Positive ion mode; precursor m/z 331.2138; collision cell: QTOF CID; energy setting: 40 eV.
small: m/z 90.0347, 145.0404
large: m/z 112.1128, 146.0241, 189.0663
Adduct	[M+H]+
Candidate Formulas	C13H29F3N4S (+0.1 ppm), C18H26N4O2 (+2.9 ppm), C13H26F4N4O (+6.8 ppm); 19 CHNOPSFCl formulas within 10 ppm
Formula	C18H26N4O2
Fragments	189.0663 C10H9N2O2+, 112.1128 C7H14N+
Groups	alcohol, tertiary amine, benzene ring, piperidine, pyrimidine
Smiles	C1CCC(CN(C)c2nc3ccccc3c(=O)n2CCO)CN1C
